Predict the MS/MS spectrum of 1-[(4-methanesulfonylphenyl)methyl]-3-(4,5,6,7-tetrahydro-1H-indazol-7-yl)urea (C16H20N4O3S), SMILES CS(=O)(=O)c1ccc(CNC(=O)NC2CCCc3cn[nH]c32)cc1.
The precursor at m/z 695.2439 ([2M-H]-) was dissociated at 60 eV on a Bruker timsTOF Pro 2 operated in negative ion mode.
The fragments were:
strong (>30%): 119.0613 [C7H7N2-] 136.0876 [C7H10N3-]
medium (5-30%): 134.0729 [C7H8N3-] 210.0230 [C9H8NO3S-]
CCS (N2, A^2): 242.8
